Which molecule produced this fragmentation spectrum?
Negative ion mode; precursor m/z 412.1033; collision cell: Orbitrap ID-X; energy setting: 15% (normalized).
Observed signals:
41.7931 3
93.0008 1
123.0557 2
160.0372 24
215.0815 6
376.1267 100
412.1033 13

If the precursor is [M+Cl]-, then M = 412.1033 - 34.9694 = 377.1339 Da.
Mass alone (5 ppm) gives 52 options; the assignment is C19H18F3N3O2, error -3.2 ppm, RDBE 11.
How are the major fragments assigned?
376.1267 C19H17F3N3O2-, loss of hydrogen chloride (ClH)
160.0372 C7H5F3N-, loss of C12H13ClN2O2
Cleaved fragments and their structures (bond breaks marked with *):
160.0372 *Nc1ccccc1C(F)(F)F
Structure: O=C(NCC1CC(=O)N(c2ccccc2)C1)Nc1ccccc1C(F)(F)F (C19H18F3N3O2).
